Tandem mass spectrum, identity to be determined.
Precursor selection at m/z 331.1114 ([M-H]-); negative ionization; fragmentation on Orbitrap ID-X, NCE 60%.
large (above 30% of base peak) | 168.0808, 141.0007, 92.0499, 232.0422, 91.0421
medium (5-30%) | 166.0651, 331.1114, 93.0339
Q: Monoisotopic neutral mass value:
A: 332.1195
Q: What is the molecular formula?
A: C17H20N2O3S
Q: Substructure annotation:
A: ester, methoxy, benzene ring, thiophene
Q: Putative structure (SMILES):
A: CCOC(=O)c1c(-c2ccc(OC)cc2)csc1N=CN(C)C
